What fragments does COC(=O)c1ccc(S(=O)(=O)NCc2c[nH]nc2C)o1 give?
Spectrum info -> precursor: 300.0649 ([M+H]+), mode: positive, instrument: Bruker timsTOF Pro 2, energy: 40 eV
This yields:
> 30 %: [83.061,95.061,113.024,173.986,188.986]
5–30 %: [85.029,111.008]
≤ 5 %: [110.025,110.072,119.061]
CCS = 159.1
